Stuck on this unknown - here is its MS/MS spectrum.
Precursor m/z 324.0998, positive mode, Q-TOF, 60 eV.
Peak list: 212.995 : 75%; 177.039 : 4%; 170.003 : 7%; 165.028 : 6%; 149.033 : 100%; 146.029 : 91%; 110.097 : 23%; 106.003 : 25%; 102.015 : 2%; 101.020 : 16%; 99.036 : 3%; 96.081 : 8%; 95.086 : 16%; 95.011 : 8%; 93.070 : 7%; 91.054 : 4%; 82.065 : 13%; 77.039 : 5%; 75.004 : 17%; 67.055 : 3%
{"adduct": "[M+H]+", "formula": "C12H16F3N3O2S", "smiles": "Cn1cc(S(=O)(=O)N2CCC3(CCC3)C2)c(C(F)(F)F)n1"}
